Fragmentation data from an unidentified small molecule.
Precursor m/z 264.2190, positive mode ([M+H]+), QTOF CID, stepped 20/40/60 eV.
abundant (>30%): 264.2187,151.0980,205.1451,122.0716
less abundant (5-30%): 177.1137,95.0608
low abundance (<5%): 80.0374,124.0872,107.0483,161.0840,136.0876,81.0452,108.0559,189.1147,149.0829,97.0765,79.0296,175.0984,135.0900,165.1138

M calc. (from [M+H]+): 264.2190 - 1.0073 = 263.2117 Da
Exam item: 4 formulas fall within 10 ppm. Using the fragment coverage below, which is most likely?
C14H25N5 +2.8 ppm, 95%
C13H30ClN3 -4.2 ppm, 0%
C13H29NO4 +7.8 ppm, 0%
Result: C14H25N5 explains the most MS/MS signal at +2.8 ppm, RDBE 5.
Breaking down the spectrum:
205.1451 C11H17N4+, loss of C3H9N
177.1137 C9H13N4+, loss of C5H13N
151.0980 C7H11N4+, loss of C7H15N
124.0872 C6H10N3+, loss of C8H16N2
122.0716 C6H8N3+, loss of C8H18N2
95.0608 C5H7N2+, loss of C9H19N3
80.0374 C4H4N2+, loss of C10H22N3
Annotation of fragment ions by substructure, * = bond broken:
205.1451 *C1CCN(c2ccnc(N(C)C)n2)CC1
124.0872 *c1ccnc(N(C)C)n1
122.0716 *c1ccnc(N(C)C)n1
95.0608 *NC1CCN(*)CC1
Pretty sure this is CC(C)NC1CCN(c2ccnc(N(C)C)n2)CC1 - formula checks out as C14H25N5.
